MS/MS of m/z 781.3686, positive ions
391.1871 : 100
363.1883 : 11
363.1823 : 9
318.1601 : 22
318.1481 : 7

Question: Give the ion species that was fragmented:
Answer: [2M+H]+
Question: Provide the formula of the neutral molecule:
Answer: C21H22N6O2
Question: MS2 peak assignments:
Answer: 391.1871 C21H23N6O2+
Question: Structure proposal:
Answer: NC(=O)C1(c2ccccc2)CCN(C(=O)Cc2ccc(-n3cnnn3)cc2)CC1
Question: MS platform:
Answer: Bruker timsTOF Pro 2
Question: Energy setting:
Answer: 20 eV
Question: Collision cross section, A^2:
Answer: 273.5
